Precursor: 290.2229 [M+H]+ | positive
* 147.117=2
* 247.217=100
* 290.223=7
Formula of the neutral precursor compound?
C17H27N3O
Which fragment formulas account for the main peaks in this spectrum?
247.217 C16H27N2+
Double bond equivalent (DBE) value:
6
What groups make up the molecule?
tertiary amine; urea; benzene ring
Translate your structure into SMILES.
CC(C)c1ccc(CCN2CCCN(C(N)=O)CC2)cc1
Instrument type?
Bruker timsTOF Pro 2
Collision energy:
20 eV
Collision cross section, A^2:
168.1
